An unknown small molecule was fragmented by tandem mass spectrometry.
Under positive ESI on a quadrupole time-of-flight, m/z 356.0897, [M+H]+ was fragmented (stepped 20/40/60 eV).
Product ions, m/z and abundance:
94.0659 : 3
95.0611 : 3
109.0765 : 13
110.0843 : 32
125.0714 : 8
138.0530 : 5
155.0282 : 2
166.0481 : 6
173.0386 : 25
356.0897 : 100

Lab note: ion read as [M+H]+, so M = 356.0897 - 1.0073 = 355.0824 Da.
Taking C12H16F3N3O4S from the 115 candidates at 10 ppm (+3.0 ppm error, RDBE 5).
Going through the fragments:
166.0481 C6H7F3NO+, loss of C6H10N2O3S
138.0530 C5H7F3N+, loss of C7H10N2O4S
110.0843 C6H10N2+, loss of C6H7F3NO4S
109.0765 C6H9N2+, loss of C6H8F3NO4S
Interpreted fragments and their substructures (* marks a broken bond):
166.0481 *C(=O)C1CN(*)CC1C(F)(F)F
138.0530 *C1CN(*)CC1C(F)(F)F
110.0843 *c1c(C)nn(C)c1C
109.0765 *c1c(C)nn(C)c1C
Best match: (3S,4S)-4-(trifluoromethyl)-1-[(1,3,5-trimethyl-1H-pyrazol-4-yl)sulfonyl]pyrrolidine-3-carboxylic acid (C12H16F3N3O4S), SMILES Cc1nn(C)c(C)c1S(=O)(=O)N1CC(C(=O)O)C(C(F)(F)F)C1
